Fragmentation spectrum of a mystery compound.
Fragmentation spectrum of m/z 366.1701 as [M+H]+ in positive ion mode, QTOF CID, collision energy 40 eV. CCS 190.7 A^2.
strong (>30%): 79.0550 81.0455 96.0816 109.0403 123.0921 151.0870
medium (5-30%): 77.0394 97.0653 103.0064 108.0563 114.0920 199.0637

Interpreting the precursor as [M+H]+ gives M = 366.1701 - 1.0073, i.e. 365.1628 Da.
Candidates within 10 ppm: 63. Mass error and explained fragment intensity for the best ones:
C12H21F2N7O4 +1.4 ppm, 100%
C17H24ClN5O2 +2.7 ppm, 100%
C12H25Cl2N9 +5.0 ppm, 100%
Spectrum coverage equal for C17H24ClN5O2 and C12H25Cl2N9. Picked C17H24ClN5O2, +2.7 ppm, RDBE 8.
Which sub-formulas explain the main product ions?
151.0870 C8H11N2O+, loss of C9H14ClN3O
123.0921 C7H11N2+, loss of C10H14ClN3O2
114.0920 C6H12NO+, loss of C11H13ClN4O
109.0403 C5H5N2O+, loss of C12H20ClN3O
96.0816 C6H10N+, loss of C11H15ClN4O2
81.0455 C4H5N2+, loss of C13H20ClN3O2
79.0550 C6H7+, loss of C11H18ClN5O2
Observed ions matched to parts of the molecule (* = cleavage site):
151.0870 *C(=O)Cc1ccn(C(C)C)n1
123.0921 *Cc1ccn(C(C)C)n1
114.0920 *CC1CC(O)C(N*)C1
109.0403 *C(=O)Cc1ccn(*)n1
Verdict: CC(C)n1ccc(CC(=O)NC2CC(Cn3cc(Cl)cn3)CC2O)n1 (formula C17H24ClN5O2).
